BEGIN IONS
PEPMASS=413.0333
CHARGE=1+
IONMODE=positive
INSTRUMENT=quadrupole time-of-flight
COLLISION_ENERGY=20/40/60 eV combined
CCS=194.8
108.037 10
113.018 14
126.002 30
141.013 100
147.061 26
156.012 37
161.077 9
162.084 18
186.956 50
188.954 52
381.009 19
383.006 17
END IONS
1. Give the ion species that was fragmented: [M+H]+
2. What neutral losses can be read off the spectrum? CH4O (methanol) to 381.009
3. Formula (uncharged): C17H18BrFN2O2S
4. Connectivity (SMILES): COCc1ncsc1C(=O)NC(CC1CC1)c1cc(F)cc(Br)c1
